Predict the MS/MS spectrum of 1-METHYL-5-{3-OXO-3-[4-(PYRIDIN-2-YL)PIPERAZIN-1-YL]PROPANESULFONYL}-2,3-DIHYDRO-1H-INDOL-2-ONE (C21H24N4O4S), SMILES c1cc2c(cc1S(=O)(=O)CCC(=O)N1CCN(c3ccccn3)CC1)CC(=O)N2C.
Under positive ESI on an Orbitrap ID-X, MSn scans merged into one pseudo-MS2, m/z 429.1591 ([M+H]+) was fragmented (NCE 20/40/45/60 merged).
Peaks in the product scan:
mass | I(rel) [%]
55.0178 | 24
121.0759 | 48
134.0599 | 27
164.1182 | 28
166.0320 | 24
194.0269 | 100
218.1289 | 57
429.1590 | 65
